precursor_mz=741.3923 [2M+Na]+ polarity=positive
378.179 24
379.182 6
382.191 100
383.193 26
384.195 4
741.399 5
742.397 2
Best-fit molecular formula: C20H26FN3O2. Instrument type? Bruker timsTOF Pro 2. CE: 20 eV. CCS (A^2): 266.9.
